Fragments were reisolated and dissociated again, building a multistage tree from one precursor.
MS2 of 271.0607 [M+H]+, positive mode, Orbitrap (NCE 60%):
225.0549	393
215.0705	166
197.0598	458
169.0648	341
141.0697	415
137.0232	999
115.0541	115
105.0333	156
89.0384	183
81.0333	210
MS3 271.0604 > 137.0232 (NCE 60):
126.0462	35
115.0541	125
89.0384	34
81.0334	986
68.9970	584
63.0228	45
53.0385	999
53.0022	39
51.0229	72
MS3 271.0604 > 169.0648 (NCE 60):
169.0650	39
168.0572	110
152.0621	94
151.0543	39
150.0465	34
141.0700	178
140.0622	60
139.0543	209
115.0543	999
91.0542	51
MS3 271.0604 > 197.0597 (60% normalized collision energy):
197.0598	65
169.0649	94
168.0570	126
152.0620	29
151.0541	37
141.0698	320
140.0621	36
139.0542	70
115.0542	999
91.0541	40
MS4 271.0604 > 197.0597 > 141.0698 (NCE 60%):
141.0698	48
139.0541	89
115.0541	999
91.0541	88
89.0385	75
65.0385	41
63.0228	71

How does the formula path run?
C15H11O5+ -(C8H6O2)-> C7H5O3+
C15H11O5+ -(C2H2O3)-> C13H9O2+ -(C2O2)-> C11H9+
{"formula": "C15H10O5", "name": "Sulfuretin", "smiles": "O=C1C(=Cc2ccc(O)c(O)c2)Oc2cc(O)ccc21"}
